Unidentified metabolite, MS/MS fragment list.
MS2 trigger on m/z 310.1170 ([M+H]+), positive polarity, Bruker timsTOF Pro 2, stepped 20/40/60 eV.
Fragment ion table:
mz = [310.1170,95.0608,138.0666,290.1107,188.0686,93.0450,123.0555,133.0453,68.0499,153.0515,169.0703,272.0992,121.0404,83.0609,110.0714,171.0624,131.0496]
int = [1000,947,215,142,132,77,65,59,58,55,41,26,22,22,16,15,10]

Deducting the [M+H]+ adduct from the precursor gives 310.1170 - 1.0073 = 309.1097 Da.
We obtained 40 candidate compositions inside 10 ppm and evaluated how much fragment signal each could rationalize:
C15H14F3N3O +2.7 ppm, 97%
C9H16FN5O6 +4.1 ppm, 88%
C10H17F2N5O2S +8.5 ppm, 88%
Top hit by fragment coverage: C15H14F3N3O [+2.7 ppm, RDBE 9]
Assigned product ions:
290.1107 C15H14F2N3O+, loss of hydrogen fluoride (FH)
188.0686 C9H9F3N+, loss of C6H6N2O
138.0666 C6H8N3O+, loss of C9H7F3
95.0608 C5H7N2+, loss of C10H8F3NO
93.0450 C5H5N2+, loss of C10H10F3NO
The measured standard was 5-methyl-N-{1-[3-(trifluoromethyl)phenyl]ethyl}pyrazine-2-carboxamide (C15H14F3N3O), SMILES Cc1cnc(C(=O)NC(C)c2cccc(C(F)(F)F)c2)cn1.
